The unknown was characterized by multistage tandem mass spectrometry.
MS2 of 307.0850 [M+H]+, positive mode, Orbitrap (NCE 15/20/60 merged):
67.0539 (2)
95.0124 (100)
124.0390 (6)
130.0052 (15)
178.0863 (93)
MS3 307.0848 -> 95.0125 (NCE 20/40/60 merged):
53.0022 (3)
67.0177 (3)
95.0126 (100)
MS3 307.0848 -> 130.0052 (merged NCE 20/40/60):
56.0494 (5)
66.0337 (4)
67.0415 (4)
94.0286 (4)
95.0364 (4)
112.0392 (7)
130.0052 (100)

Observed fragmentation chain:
C15H16ClN2O3+ -(C10H13ClN2O)-> C5H3O2+
C15H16ClN2O3+ -(C10H11NO2)-> C5H5ClNO+
Q: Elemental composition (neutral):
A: C15H15ClN2O3
Q: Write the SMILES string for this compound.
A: O=C(c1ccco1)N1CCC(Oc2ccncc2Cl)CC1
